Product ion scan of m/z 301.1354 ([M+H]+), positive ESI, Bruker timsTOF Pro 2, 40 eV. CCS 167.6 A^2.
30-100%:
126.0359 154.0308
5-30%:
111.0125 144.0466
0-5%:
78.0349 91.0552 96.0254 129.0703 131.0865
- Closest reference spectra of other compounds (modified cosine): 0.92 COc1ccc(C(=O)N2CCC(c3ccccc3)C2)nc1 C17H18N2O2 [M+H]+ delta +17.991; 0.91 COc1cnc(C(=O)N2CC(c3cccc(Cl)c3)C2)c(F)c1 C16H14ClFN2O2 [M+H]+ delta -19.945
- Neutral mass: 300.1274
- what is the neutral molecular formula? C17H17FN2O2
- Assigned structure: COc1cnc(C(=O)N2CCC(c3ccccc3)C2)c(F)c1
